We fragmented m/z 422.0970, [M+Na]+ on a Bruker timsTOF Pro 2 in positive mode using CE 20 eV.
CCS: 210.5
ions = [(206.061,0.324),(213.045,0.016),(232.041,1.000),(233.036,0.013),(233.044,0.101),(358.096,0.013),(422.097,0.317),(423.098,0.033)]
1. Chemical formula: C20H21N3O2S2
2. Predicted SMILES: Cc1ccccc1-c1cnc(NC(=O)NC(CS(C)=O)c2ccccc2)s1
